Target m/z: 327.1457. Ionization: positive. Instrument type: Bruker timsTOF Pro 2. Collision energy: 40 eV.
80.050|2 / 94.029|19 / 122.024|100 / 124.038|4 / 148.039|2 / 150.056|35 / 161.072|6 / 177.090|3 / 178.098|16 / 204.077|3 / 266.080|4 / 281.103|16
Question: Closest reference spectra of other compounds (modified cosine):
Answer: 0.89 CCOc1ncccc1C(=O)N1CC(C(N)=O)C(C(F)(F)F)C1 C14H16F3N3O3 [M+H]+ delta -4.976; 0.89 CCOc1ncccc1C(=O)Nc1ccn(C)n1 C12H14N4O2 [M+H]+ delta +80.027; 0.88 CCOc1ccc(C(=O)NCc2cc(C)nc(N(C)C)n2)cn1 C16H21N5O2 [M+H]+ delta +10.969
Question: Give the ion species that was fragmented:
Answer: [M+H]+
Question: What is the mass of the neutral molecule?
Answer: 326.1379
Question: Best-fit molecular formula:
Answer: C17H18N4O3
Question: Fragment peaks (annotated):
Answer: 150.056 C8H8NO2+, 122.024 C6H4NO2+, 94.029 C5H4NO+
Question: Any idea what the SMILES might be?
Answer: CCOc1ncccc1C(=O)Nc1ccc2c(c1)n(C)c(=O)n2C
